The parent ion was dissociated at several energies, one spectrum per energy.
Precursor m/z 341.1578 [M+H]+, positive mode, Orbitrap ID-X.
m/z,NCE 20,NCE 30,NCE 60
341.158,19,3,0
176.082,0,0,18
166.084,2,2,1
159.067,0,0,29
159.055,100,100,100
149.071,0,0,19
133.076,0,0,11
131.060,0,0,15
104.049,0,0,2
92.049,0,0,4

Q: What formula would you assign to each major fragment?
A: 176.082 C9H10N3O+, 159.055 C9H7N2O+, 133.076 C8H9N2+, 131.060 C8H7N2+
Q: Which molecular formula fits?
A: C16H19F3N4O
Q: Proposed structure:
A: FC(F)(F)CN1CCC(NC(=O)c2ccc3c(c2)ncn3C)CC1
